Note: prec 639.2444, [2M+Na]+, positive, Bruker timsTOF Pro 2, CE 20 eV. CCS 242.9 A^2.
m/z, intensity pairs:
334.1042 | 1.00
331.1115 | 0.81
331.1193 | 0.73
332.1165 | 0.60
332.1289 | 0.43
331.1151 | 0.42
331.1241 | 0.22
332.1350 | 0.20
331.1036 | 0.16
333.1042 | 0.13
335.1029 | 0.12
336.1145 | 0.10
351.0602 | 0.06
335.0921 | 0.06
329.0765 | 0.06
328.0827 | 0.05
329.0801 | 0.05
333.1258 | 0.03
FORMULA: C17H16N4O2
